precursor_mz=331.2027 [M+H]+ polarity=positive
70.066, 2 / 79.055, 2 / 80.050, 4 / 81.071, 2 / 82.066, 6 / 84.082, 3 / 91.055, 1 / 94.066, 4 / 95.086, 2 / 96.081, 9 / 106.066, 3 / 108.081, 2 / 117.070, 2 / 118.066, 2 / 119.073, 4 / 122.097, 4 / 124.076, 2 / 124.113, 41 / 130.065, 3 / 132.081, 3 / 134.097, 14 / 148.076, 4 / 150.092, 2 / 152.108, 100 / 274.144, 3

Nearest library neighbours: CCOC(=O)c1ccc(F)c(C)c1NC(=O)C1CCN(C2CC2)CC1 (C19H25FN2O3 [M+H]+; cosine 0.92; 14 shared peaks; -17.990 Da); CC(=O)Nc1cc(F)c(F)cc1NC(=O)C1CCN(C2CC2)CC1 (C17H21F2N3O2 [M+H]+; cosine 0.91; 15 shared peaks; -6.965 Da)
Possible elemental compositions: C17H31O4P (-1.7 ppm), C19H26N2O3 (+3.3 ppm), C16H30N2O3S (-6.9 ppm), C16H28ClFN4 (-9.8 ppm); 26 CHNOPSFCl formulas within 10 ppm
What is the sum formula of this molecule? C19H26N2O3
Fragment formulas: 152.108 C9H14NO+, 134.097 C9H12N+, 124.113 C8H14N+, 96.081 C6H10N+, 82.066 C5H8N+
Annotation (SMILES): CCN(C(=O)C1CCN(C2CC2)CC1)c1ccccc1C(=O)OC
Instrument: Bruker timsTOF Pro 2
Which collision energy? 40 eV
CCS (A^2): 178.2
